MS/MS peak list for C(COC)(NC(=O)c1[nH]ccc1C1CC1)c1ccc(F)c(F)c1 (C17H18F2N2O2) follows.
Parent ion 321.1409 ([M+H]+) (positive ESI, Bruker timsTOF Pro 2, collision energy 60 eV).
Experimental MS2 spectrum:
77.039 (72), 78.034 (9), 79.055 (89), 99.023 (22), 101.039 (7), 105.058 (8), 106.066 (100), 119.030 (50), 127.036 (16), 139.036 (29), 147.036 (15)
